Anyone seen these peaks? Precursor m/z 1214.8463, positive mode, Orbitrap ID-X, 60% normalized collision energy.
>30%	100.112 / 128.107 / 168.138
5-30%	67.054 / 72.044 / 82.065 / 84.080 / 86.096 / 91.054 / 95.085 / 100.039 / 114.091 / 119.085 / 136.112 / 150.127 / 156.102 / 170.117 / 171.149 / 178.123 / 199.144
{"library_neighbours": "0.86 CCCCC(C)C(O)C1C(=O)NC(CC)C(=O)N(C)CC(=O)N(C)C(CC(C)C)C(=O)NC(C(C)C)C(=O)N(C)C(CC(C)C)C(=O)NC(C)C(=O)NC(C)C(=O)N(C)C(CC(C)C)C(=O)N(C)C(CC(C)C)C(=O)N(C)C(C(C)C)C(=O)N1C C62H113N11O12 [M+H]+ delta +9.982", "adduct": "[M+H]+", "formula": "C63H111N11O12", "class": "Peptidomimetics / Peptoid-peptide hybrids", "groups": "lactam; alcohol", "smiles": "C(=C)C=CCC(C)C(O)C1C(=O)NC(CC)C(=O)N(C)CC(=O)N(C)C(CC(C)C)C(=O)NC(C(C)C)C(=O)N(C)C(CC(C)C)C(=O)NC(C)C(=O)NC(C)C(=O)N(C)C(CC(C)C)C(=O)N(C)C(CC(C)C)C(=O)N(C)C(C(C)C)C(=O)N1C", "name": "Voclosporin"}
